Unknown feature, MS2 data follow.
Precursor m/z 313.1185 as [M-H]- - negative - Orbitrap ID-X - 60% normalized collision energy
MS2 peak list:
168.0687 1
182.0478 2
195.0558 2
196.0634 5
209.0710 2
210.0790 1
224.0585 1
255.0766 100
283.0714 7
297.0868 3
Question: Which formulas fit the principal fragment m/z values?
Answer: 283.0714 C15H11N2O4-, 255.0766 C14H11N2O3-
Question: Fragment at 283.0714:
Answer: C15H11N2O4-
Question: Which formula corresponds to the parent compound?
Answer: C17H18N2O4
Question: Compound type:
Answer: Pyridoindoles
Question: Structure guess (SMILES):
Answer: CCc1c(C(=O)OC)ncc2[nH]c3cc(OC)c(OC)cc3c12
Question: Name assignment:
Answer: DMCM
